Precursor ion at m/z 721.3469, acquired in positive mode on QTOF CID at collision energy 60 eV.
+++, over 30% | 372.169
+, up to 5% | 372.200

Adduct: [2M+Na]+
Neutral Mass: 349.1790
Formula: C21H23N3O2
